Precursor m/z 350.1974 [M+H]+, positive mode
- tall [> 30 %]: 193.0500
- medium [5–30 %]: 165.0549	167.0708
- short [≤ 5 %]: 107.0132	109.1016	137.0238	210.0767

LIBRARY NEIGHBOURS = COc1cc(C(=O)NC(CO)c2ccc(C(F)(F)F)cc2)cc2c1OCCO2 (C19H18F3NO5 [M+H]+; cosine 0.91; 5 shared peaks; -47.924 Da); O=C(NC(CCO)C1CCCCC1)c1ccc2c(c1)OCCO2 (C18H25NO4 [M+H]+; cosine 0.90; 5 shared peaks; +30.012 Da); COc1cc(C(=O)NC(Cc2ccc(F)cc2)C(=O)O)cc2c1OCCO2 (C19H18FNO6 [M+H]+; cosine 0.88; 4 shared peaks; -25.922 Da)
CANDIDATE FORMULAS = C17H32FNOS2 (-2.3 ppm), C19H27NO5 (+3.4 ppm), C9H26ClF2N9O (-4.5 ppm), C12H24FN7O4 (+7.9 ppm); 27 CHNOPSFCl formulas within 10 ppm
FORMULA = C19H27NO5
GROUPS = amide; methoxy; benzene ring
SMILES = COc1cc(C(=O)NCC2(OC)CCC(C)CC2)cc2c1OCCO2
INSTRUMENT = Bruker timsTOF Pro 2
COLLISION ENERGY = 40 eV
